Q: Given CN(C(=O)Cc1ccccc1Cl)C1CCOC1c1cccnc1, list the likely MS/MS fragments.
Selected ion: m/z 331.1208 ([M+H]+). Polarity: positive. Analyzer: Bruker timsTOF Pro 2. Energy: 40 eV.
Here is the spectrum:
strong (>30%): 148.076 [C9H10NO+]
medium (5-30%): 125.016 [C7H6Cl+] 130.066 [C9H8N+] 131.050 [C9H7O+] 149.108 [C9H13N2+] 161.108 [C10H13N2+] 179.119 [C10H15N2O+]
weak (<5%): 80.050 [C5H6N+] 103.055 [C8H7+] 120.081 [C8H10N+] 121.065 [C8H9O+] 184.053 [C9H11ClNO+]
CCS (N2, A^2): 170.2
